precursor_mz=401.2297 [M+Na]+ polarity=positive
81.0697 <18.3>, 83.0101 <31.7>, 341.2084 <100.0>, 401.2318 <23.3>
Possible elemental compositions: C22H34O5 (-0.4 ppm), C15H34N6O3S (-2.2 ppm), C15H31F5N4O (-3.5 ppm), C15H31FN6O4 (+3.7 ppm); 15 CHNOPSFCl formulas within 5 ppm. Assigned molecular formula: C22H34O5. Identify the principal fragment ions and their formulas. 341.2084 C20H30NaO3+, 83.0101 C2H4NaO2+, 81.0697 C6H9+. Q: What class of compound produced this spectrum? Diterpenoids. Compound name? 17-Acetoxygrindelic acid. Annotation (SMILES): CC(=O)OCC1=CCC2C(C)(C)CCCC2(C)C12CCC(C)(CC(=O)O)O2. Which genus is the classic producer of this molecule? Grindelia. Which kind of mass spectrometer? Orbitrap ID-X. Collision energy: 45% (normalized).
